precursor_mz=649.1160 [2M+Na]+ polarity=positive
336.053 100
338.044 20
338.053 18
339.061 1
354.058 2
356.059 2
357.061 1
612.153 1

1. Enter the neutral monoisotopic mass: 313.0618
2. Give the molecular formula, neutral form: C16H12ClN3O2
3. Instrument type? Bruker timsTOF Pro 2
4. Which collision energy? 20 eV
5. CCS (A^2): 250.7
